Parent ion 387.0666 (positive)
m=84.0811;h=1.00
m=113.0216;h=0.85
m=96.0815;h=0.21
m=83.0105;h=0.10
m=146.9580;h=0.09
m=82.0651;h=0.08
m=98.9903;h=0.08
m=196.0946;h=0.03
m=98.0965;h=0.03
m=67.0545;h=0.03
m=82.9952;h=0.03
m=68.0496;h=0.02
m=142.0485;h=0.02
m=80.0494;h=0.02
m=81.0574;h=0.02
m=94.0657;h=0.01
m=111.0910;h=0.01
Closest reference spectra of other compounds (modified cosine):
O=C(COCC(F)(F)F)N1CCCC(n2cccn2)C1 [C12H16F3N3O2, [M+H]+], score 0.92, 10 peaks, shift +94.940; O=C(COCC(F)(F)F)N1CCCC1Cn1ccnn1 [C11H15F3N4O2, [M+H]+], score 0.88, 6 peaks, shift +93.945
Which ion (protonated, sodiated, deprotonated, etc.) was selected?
[M+H]+
Formula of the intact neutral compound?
C13H17F3N2O4S2
List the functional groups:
amide; sulfonamide; piperidine; thiophene; trifluoromethyl
SMILES:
O=C(COCC(F)(F)F)N1CCC(NS(=O)(=O)c2cccs2)CC1
Record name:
N-{1-[2-(2,2,2-trifluoroethoxy)acetyl]piperidin-4-yl}thiophene-2-sulfonamide
Instrument:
Bruker timsTOF Pro 2
Which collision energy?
60 eV
CCS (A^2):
178.4
